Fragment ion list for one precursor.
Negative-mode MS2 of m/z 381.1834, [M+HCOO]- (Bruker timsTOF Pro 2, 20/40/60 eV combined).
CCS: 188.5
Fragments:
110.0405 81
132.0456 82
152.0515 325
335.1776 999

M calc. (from [M+HCOO]-): 381.1834 - 44.9982 = 336.1852 Da
Accurate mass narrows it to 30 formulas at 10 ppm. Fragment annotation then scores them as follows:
C18H25FN2O3 +0.8 ppm, 100%
C14H24N8S +2.2 ppm, 100%
C16H22F2N6 -6.6 ppm, 100%
C14H21FN8O +8.8 ppm, 100%
Both C18H25FN2O3 and C14H24N8S annotate the same product ions, yet the formula is C18H25FN2O3 (+0.8 ppm, RDBE 7).
Product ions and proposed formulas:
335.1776 C18H24FN2O3-, loss of formic acid from the adduct (CH2O2)
152.0515 C8H7FNO-, loss of C11H19NO4
132.0456 C8H6NO-, loss of C11H20FNO4
110.0405 C6H5FN-, loss of C13H21NO5
Annotation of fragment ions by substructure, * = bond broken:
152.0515 *c1cc(NC(C)=O)ccc1F
132.0456 *c1ccc(NC(C)=O)cc1*
110.0405 *Nc1ccc(F)c(*)c1
It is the C18H25FN2O3 compound drawn as CC(=O)Nc1ccc(F)c(C(=O)NCC(C)(O)C2CCCCC2)c1.
